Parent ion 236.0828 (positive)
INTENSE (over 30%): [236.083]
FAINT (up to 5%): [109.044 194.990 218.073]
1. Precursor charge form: [M+H]+
2. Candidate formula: C11H10FN3O2
3. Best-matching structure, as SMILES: CCc1nc(C(=O)O)nn1-c1ccccc1F
4. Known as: 5-ethyl-1-(2-fluorophenyl)-1H-1,2,4-triazole-3-carboxylic acid
5. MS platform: Orbitrap ID-X
6. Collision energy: NCE 20%
